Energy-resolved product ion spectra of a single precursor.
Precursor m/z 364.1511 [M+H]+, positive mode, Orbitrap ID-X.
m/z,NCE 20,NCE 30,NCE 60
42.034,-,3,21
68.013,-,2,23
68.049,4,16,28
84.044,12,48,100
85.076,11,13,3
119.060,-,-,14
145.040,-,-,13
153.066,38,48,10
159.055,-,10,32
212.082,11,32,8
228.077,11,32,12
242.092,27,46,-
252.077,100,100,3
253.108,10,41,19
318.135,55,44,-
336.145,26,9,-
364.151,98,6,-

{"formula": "C18H17N7O2", "smiles": "Cc1cc(=O)[nH]c(-c2cccc(NC(=O)c3cn(CCCC#N)nn3)c2)n1"}
